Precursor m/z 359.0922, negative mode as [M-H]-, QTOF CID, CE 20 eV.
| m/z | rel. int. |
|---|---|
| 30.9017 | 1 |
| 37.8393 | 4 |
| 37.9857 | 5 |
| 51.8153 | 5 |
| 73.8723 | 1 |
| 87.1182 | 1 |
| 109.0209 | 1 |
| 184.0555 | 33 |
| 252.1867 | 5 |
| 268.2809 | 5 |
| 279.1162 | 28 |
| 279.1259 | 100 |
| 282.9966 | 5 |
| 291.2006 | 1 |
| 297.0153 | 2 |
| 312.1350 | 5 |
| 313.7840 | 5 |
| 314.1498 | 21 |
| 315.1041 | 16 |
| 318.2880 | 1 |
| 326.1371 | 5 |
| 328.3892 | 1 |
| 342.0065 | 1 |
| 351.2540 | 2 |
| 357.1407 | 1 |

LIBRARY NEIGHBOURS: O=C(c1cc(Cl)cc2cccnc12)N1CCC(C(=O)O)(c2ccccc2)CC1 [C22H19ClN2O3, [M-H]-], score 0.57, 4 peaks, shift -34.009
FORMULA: C17H17ClN4O3
FRAGMENTS: 315.1041 C16H16ClN4O-; 279.1259 C16H15N4O-
RDBE: 11
SMILES: O=C(NC(C(=O)O)c1ccccc1)c1nc(N2CCCC2)ncc1Cl
